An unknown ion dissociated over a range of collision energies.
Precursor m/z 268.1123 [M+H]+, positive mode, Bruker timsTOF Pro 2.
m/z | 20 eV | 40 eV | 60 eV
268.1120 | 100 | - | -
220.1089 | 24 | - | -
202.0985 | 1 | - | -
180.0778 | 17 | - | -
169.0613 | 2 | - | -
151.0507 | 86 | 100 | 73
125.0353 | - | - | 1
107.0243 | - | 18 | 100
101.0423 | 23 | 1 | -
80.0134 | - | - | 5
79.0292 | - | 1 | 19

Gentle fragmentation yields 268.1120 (C12H18N3O2S+) as the main ion, while stronger fragmentation makes 107.0243 (C5H3N2O+) the main ion.
{"formula": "C12H17N3O2S", "smiles": "CSC1CCN(C(=O)c2cn3c(n2)COCC3)C1"}
